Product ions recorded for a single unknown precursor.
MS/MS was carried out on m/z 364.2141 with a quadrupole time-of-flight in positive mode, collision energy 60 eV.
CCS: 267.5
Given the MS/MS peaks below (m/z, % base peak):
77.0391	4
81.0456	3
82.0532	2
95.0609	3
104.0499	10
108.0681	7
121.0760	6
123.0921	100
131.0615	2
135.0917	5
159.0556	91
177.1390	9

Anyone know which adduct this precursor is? [M+H]+. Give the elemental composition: C21H25N5O. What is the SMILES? Cn1nc(C(=O)N2CC(C)(C)C2c2nccn2CC2CC2)c2ccccc21.
